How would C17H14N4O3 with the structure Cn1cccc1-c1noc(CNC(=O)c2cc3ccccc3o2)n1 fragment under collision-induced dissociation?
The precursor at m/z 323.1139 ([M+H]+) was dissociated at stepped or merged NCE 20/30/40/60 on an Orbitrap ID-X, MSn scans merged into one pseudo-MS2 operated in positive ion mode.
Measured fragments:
55.0416 / 2; 63.0228 / 19 C5H3+; 68.0494 / 2 C4H6N+; 80.0494 / 7 C5H6N+; 81.0572 / 24 C5H7N+; 89.0385 / 99 C7H5+; 122.0711 / 25 C6H8N3+; 145.0282 / 100 C9H5O2+; 174.0549 / 21 C10H8NO2+; 202.0498 / 6
